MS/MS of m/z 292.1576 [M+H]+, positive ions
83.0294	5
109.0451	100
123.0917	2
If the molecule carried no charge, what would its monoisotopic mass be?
291.1495
Proposed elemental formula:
C14H18FN5O
Does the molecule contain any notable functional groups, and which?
alcohol; benzene ring; piperidine; aryl fluoride
Structure, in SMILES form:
OCC1CCN(c2nnnn2Cc2ccccc2F)CC1
Instrument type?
Bruker timsTOF Pro 2
Which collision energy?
40 eV
Collision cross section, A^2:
163.4
